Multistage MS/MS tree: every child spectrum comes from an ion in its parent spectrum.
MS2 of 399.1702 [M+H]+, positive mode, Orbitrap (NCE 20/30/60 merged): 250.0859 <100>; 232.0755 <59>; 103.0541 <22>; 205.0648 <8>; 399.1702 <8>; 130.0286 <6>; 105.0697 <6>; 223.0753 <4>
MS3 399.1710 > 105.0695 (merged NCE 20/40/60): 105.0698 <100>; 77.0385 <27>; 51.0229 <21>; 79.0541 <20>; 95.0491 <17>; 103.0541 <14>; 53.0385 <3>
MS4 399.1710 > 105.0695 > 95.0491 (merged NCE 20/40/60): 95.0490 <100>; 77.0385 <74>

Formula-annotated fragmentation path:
C25H23N2O3+ -(C17H14N2O3)-> C8H9+
Question: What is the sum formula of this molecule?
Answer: C25H22N2O3
Question: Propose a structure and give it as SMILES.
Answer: O=C(NCCc1ccccc1)C(Cc1ccccc1)N1C(=O)c2ccccc2C1=O
